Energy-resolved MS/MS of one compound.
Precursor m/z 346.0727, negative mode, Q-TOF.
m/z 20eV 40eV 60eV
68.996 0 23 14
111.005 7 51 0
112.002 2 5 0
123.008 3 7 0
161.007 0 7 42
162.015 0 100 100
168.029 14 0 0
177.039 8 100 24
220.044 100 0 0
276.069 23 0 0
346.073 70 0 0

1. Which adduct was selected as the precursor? [M-H]-
2. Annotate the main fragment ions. 276.069 C14H14NO3S-, 220.044 C11H10NO2S-, 161.007 C9H5OS-, 68.996 CF3-
3. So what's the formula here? C15H16F3NO3S
4. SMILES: COc1ccc2sc(C(=O)NCCC(O)C(F)(F)F)c(C)c2c1
